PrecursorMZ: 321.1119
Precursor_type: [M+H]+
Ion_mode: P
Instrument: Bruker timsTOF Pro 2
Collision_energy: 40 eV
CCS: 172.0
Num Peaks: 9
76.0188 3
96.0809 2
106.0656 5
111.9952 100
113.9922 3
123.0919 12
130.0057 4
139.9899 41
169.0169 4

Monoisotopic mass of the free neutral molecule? 320.1040. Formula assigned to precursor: C15H18ClN4O2+. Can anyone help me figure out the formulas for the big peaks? 139.9899 C6H3ClNO+, 123.0919 C7H11N2+, 111.9952 C5H3ClN+. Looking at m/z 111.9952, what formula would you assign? C5H3ClN+. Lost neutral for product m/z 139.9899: C9H15N3O. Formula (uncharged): C15H17ClN4O2. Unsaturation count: 9. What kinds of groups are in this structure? amide; pyridine; piperidine; aryl chloride. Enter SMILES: Cc1nc(CC2CCCN(C(=O)c3ccc(Cl)cn3)C2)no1.
